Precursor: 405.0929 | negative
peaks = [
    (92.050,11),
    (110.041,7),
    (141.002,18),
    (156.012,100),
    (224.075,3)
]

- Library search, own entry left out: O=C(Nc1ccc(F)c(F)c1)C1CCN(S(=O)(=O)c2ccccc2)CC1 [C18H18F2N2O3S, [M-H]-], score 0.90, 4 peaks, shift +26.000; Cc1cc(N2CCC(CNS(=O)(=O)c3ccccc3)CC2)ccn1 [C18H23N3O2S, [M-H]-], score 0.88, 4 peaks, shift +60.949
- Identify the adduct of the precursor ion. [M-H]-
- Deduce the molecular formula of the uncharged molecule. C19H19FN2O5S
- Peak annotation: 156.012 C6H6NO2S-, 141.002 C6H5O2S-, 110.041 C6H5FN-, 92.050 C6H6N-
- Any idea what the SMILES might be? O=C(O)c1ccc(S(=O)(=O)N2CCC(C(=O)Nc3ccc(F)cc3)CC2)cc1
- Which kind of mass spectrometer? Bruker timsTOF Pro 2
- CE: 40 eV
- Collision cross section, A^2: 188.7
